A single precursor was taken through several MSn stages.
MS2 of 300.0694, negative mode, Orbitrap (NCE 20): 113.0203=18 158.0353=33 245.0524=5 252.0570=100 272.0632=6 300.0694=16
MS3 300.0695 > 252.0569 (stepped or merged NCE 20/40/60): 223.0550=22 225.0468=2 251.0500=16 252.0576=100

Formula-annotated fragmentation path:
C14H8F2N5O- -(FHN2)-> C14H7FN3O-
Ionization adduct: [M-H]-
Proposed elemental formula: C14H9F2N5O
Structure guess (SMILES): O=C(Nc1ccc(-n2cnnn2)cc1)c1ccc(F)cc1F
